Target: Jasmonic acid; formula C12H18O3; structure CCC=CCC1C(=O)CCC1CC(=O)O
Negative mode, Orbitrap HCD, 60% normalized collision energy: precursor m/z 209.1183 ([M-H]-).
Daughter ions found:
59.013 = 100.0 = C2H3O2-
41.003 = 26.7 = C2HO-
57.034 = 3.0 = C3H5O-
